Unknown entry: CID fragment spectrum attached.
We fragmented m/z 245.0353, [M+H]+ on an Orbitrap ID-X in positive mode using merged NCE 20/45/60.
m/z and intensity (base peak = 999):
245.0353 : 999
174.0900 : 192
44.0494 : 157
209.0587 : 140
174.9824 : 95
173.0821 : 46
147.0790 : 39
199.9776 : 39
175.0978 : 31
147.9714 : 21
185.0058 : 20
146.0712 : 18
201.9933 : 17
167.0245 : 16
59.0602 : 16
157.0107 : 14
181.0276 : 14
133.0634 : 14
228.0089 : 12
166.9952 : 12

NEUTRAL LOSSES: ClH (hydrogen chloride) to 209.0587
FORMULA: C9H10Cl2N4
GROUPS: aniline nitrogen, guanidine, benzene ring, aryl chloride
SMILES: Nc1cc(Cl)c(NC2=NCCN2)c(Cl)c1
NAME: apraclonidine
